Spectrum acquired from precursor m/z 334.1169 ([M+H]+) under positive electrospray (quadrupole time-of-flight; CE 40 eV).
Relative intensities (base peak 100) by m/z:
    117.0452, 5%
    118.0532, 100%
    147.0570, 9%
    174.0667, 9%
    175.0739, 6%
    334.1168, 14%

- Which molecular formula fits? C17H14F3N3O
- Which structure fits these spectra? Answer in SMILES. CN(C(=O)c1ccc2nccn2c1)C(c1ccccc1)C(F)(F)F
